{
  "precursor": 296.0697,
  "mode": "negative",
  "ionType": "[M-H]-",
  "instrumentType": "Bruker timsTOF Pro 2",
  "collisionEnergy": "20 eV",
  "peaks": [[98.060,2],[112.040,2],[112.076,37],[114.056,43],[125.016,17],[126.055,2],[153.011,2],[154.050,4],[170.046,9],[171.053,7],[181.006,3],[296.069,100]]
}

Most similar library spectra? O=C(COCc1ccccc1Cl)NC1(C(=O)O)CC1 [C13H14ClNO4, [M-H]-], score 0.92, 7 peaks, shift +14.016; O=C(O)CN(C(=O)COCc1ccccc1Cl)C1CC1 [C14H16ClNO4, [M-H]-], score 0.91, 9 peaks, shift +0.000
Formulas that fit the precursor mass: C14H16ClNO4 (+0.6 ppm), C18H10F3N (+1.5 ppm), C12H12F5NO2 (-6.2 ppm), C10H12ClN7O2 (+9.7 ppm); 43 CHNOPSFCl formulas within 10 ppm
Anyone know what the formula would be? C14H16ClNO4
Write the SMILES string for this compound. O=C(COCc1ccccc1Cl)N1CCCC1C(=O)O
